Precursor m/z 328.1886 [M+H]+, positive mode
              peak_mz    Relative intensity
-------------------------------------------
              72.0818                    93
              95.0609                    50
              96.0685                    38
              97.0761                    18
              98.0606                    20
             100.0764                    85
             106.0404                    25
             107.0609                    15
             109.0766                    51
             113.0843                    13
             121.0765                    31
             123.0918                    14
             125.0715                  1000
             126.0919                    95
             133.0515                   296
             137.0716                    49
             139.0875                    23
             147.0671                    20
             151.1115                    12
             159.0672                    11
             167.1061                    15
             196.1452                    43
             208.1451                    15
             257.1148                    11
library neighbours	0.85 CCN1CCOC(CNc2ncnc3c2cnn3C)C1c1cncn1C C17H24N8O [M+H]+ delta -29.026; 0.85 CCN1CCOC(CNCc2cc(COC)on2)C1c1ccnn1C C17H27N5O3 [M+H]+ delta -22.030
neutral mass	327.1808
formula	C16H21N7O
fragments	137.0716 C7H9N2O+, 133.0515 C6H5N4+, 126.0919 C7H12NO+, 125.0715 C6H9N2O+, 109.0766 C6H9N2+, 100.0764 C5H10NO+, 95.0609 C5H7N2+, 72.0818 C4H10N+
diagnostic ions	100.0764 = methylene-morpholinium
smiles	CCN1CCOC(CNc2nccc(C#N)n2)C1c1ccnn1C
name	2-({[(2S,3S)-4-ethyl-3-(1-methyl-1H-pyrazol-5-yl)morpholin-2-yl]methyl}amino)pyrimidine-4-carbonitrile
instrument	Bruker timsTOF Pro 2
collision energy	40 eV
ccs	175.5
